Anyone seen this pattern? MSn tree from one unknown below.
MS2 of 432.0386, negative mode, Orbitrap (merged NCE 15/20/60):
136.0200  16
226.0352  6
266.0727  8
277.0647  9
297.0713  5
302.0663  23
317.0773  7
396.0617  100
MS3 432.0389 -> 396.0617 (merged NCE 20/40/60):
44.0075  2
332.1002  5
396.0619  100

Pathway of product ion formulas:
C17H14ClF3N3O3S- -(ClH)-> C17H13F3N3O3S-
Precursor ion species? [M+Cl]-
Molecular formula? C17H14F3N3O3S
Chemical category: Pyrazoles
Molecule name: Deracoxib
Which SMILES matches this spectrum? COc1ccc(-c2cc(C(F)F)nn2-c2ccc(S(N)(=O)=O)cc2)cc1F
